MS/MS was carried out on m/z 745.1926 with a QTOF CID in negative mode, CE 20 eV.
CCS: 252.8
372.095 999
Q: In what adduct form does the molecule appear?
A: [2M-H]-
Q: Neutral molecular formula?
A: C17H16FN5O2S
Q: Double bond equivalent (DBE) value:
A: 12
